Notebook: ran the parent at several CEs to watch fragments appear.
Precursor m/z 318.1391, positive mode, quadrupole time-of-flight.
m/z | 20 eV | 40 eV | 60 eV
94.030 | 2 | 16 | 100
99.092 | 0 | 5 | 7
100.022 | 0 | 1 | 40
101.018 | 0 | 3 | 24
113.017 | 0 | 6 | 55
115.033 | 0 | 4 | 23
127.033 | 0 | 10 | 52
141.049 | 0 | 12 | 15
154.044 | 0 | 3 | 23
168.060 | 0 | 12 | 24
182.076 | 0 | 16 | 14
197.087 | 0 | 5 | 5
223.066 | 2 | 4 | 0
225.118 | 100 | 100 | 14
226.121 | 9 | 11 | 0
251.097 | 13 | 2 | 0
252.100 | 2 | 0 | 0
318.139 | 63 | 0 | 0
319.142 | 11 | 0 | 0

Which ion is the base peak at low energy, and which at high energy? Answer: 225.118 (C10H17N4S+) and 94.030 (C5H4NO+), respectively.
Question: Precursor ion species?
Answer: [M+H]+
Question: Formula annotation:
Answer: C15H19N5OS
Question: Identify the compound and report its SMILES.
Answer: N1(c2nc(C3CC3)ns2)CCCN(C(=O)c2ccc[nH]2)CC1
